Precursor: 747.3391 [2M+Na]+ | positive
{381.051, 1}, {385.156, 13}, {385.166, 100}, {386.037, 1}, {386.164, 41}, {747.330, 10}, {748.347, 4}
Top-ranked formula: C21H22N4O2
Instrument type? Bruker timsTOF Pro 2
Which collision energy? 20 eV
CCS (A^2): 276.5
